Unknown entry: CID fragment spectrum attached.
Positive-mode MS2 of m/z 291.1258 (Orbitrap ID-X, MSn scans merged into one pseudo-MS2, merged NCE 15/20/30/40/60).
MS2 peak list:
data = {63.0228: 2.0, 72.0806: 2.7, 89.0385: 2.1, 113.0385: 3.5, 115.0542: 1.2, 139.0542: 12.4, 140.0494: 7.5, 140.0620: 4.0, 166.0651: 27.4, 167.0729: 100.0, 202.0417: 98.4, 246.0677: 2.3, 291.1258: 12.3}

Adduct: [M+H]+
Formula: C16H19ClN2O
Smiles: CN(C)CCOC(c1ccc(Cl)cc1)c1ccccn1
Name: carbinoxamine
